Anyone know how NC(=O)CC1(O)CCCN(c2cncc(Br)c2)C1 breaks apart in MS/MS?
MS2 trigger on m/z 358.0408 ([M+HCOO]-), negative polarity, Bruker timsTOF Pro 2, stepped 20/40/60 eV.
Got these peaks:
mass/charge  RA [%]  Ion
78.9180  25  Br-
252.9980  100  C10H10BrN2O-
312.0347  28  C12H15BrN3O2-
